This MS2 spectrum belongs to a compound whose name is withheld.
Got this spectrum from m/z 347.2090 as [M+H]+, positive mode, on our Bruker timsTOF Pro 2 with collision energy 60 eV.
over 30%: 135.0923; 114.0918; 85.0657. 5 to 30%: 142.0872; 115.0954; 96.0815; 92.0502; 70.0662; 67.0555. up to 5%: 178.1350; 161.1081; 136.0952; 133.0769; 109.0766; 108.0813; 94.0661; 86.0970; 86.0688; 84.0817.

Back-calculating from [M+H]+, 347.2090 - 1.0073 yields a neutral mass of 346.2017 Da.
The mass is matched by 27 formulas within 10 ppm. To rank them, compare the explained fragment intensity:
C11H26N10OS +1.6 ppm, 97%
C18H26N4O3 +3.6 ppm, 97%
C12H27N8O2P +6.5 ppm, 97%
C13H24F2N8O -6.9 ppm, 97%
C11H23FN10O2 +8.0 ppm, 97%
Rather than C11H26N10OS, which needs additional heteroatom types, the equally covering C18H26N4O3 is selected (+3.6 ppm, RDBE 8).
So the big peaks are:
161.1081 C10H13N2+, loss of C8H14N2O3
142.0872 C7H12NO2+, loss of C11H15N3O
135.0923 C8H11N2+, loss of C10H16N2O3
114.0918 C6H12NO+, loss of C12H15N3O2
96.0815 C6H10N+, loss of C12H17N3O3
92.0502 C6H6N+, loss of C12H21N3O3
85.0657 C5H9O+, loss of C13H18N4O2
70.0662 C4H8N+, loss of C14H19N3O3
67.0555 C5H7+, loss of C13H20N4O3
Parts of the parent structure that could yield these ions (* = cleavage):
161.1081 *CCN(CC*)c1cc(C)ccn1
142.0872 *CN1CCCCC(O)C1=O
92.0502 *c1cc(C)ccn1
85.0657 *CCCCC(*)O
Compound: 3-hydroxy-1-{2-[4-(4-methylpyridin-2-yl)piperazin-1-yl]-2-oxoethyl}azepan-2-one. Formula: C18H26N4O3. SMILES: N1(c2cc(C)ccn2)CCN(C(=O)CN2CCCCC(O)C2=O)CC1.
